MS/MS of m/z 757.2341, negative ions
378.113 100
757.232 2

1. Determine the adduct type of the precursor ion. [2M-H]-
2. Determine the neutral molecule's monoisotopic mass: 379.1202
3. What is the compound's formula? C17H21N3O5S
4. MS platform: Bruker timsTOF Pro 2
5. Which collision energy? 20 eV
6. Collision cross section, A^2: 254.5
